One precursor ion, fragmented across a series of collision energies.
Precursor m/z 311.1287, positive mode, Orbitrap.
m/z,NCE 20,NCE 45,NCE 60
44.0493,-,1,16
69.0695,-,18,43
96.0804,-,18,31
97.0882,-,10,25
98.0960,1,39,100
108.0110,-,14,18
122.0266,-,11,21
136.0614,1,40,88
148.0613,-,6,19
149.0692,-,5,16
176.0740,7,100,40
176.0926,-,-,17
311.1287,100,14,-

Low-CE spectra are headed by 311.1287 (C12H19N6O2S+); high-CE spectra are headed by 98.0960 (C6H12N+).
Q: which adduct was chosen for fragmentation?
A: [M+H]+
Q: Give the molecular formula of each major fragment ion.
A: 176.0926 C8H10N5+; 176.0740 C7H14NO2S+; 149.0692 C6H7N5+; 148.0613 C6H6N5+; 136.0614 C5H6N5+; 122.0266 C3H8NO2S+; 108.0110 C2H6NO2S+; 98.0960 C6H12N+
Q: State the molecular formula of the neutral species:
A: C12H18N6O2S
Q: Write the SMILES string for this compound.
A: S(C)(=O)(=O)N1CCC(CNc2ncnc3[nH]ncc23)CC1
Q: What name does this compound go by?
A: N-[(1-methanesulfonylpiperidin-4-yl)methyl]-1H-pyrazolo[3,4-d]pyrimidin-4-amine
